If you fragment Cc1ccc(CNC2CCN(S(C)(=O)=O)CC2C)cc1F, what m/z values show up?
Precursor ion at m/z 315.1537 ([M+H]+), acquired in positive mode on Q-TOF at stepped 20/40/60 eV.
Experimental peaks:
77.039 [10]  96.081 [3]  97.046 [2]  98.097 [5]  103.055 [11]  123.061 [100]  176.075 [8]  315.154 [26]
Ion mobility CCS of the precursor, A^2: 171.5
